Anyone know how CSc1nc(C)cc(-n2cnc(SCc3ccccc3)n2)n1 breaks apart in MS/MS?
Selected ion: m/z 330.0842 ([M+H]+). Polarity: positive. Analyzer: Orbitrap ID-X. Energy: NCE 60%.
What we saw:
s (>30%): 91.0538 [C7H7+]. m (5-30%): 44.9791 [CHS+],123.0259 [C7H7S+],139.0322 [C6H7N2S+],181.0543. w (<5%): 65.0382,139.0197,192.0339 [C7H6N5S+],196.9949.
